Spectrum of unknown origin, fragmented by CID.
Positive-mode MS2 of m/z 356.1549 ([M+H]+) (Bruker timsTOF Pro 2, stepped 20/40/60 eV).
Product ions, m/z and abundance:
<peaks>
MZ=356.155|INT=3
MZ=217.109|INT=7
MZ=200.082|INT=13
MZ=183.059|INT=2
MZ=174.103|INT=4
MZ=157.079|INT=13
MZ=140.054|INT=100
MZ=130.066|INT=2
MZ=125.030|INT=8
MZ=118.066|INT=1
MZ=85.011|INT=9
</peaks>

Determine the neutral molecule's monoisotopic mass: 355.1467
Composition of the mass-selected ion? C18H22N5OS+
Annotate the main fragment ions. 200.082 C11H10N3O+; 157.079 C7H13N2S+; 140.054 C7H10NS+
Annotate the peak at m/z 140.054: C7H10NS+
Which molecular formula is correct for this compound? C18H21N5OS
What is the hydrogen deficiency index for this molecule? 11
Annotated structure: CCc1nc(C(C)NC(=O)Nc2cnn(-c3ccccc3)c2C)cs1
